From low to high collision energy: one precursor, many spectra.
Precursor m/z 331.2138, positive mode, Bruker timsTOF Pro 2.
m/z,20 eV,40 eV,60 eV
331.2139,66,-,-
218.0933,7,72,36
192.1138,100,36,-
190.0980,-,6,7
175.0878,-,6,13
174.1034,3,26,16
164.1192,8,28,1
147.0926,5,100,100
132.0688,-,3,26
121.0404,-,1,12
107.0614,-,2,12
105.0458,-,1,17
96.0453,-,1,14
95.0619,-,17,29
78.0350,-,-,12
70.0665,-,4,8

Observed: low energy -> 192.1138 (C10H14N3O+) base peak; high energy -> 147.0926 (C9H11N2+) base peak.
Which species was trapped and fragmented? [M+H]+
Fragment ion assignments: 218.0933 C11H12N3O2+; 192.1138 C10H14N3O+; 175.0878 C10H11N2O+; 174.1034 C10H12N3+; 164.1192 C9H14N3+; 147.0926 C9H11N2+; 132.0688 C8H8N2+; 121.0404 C6H5N2O+
Based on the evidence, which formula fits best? C18H26N4O2
Please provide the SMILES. CC1CCCC(NC(=O)NC2CCCN(c3cccnc3)C2=O)C1
